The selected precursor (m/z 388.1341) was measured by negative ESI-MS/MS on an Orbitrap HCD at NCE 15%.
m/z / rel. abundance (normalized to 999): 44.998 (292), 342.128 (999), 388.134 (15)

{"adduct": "[M+HCOO]-", "formula": "C18H21N3O2S", "precursor_ion": "C19H22N3O4S-", "fragments": "342.128 C18H20N3O2S-", "smiles": "CC(=O)N1CCC(C(=O)NCc2ccnc(-c3cccs3)c2)CC1"}
